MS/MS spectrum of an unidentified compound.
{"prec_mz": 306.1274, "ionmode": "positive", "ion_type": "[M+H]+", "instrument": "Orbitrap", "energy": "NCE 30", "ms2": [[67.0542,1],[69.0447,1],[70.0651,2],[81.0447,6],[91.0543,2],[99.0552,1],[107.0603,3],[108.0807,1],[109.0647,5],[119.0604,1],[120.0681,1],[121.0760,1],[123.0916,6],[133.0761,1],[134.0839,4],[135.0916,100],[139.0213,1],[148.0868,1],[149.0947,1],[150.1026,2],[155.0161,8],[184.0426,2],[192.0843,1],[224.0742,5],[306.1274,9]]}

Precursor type [M+H]+; M(neutral) = 306.1274 - 1.0073 = 305.1201 Da.
At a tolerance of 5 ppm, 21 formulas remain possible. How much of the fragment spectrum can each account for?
C13H13F2N7 +0.2 ppm, 95%
C15H19N3O2S +1.1 ppm, 100%
C12H20FN3O3S -2.7 ppm, 100%
Tie-break: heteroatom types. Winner C15H19N3O2S (+1.1 ppm, RDBE 8); runner-up C12H20FN3O3S needs more element kinds.
How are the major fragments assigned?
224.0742 C11H14NO2S+, loss of C4H6N2
155.0161 C7H7O2S+, loss of C8H13N3
135.0916 C8H11N2+, loss of C7H9NO2S
134.0839 C8H10N2+, loss of C7H10NO2S
123.0916 C7H11N2+, loss of C8H9NO2S
81.0447 C4H5N2+, loss of C11H15NO2S
Compound: c1(C)cccc(S(=O)(=O)N2CCCCC2c2ccn[nH]2)c1; Formula: C15H19N3O2S
